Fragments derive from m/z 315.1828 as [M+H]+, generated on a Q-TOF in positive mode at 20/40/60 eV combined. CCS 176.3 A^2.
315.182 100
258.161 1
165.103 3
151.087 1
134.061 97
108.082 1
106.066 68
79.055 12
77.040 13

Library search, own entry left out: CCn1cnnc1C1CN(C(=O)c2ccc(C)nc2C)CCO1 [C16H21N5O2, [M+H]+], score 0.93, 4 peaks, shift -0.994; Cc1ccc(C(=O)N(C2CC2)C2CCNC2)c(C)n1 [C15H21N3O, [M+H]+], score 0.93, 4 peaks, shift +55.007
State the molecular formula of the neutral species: C17H22N4O2
Annotated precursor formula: C17H23N4O2+
Determine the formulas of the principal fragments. 134.061 C8H8NO+; 106.066 C7H8N+; 77.040 C6H5+
SMILES: Cc1ccc(C(=O)NC2CCC(Cc3nnc(C)o3)C2)c(C)n1
